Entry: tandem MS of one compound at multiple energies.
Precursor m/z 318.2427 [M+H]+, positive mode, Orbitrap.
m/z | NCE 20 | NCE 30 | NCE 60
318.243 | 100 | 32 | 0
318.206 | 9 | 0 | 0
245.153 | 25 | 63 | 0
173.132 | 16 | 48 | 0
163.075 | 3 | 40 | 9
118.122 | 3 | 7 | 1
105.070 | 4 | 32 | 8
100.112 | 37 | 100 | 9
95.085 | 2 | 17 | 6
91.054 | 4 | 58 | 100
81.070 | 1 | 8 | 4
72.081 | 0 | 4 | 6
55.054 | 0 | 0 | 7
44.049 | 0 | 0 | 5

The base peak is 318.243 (C20H32NO2+) when the collision energy is low and 91.054 (C7H7+) when it is high.
Question: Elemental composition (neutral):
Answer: C20H31NO2
Question: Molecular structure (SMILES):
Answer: CCN(CC)CCOC(=O)C(c1ccccc1)C1CCCCC1
Question: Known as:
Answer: drofenine
